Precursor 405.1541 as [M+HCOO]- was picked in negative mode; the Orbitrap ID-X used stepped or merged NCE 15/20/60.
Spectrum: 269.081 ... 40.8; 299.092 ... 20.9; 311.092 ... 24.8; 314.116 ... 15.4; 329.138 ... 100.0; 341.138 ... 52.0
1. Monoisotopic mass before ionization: 360.1573
2. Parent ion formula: C21H25O8-
3. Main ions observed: 341.138 C20H21O5-; 329.138 C19H21O5-; 314.116 C18H18O5-; 311.092 C18H15O5-; 299.092 C17H15O5-; 269.081 C16H13O4-
4. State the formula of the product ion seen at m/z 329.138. C19H21O5-
5. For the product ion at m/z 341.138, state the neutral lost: CH4O3
6. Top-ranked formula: C20H24O6
7. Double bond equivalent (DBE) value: 9
8. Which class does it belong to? Phenylpropanoids and polyketides / 2-arylbenzofuran flavonoids
9. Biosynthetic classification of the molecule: Shikimates and Phenylpropanoids; Lignans; Neolignans
10. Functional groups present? phenol, alcohol, methoxy, benzene ring
11. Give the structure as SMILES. c12c(OC)cc(CCCO)cc1C(CO)C(c1ccc(O)c(OC)c1)O2
12. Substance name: Dihydrodehydrodiconiferyl alcohol
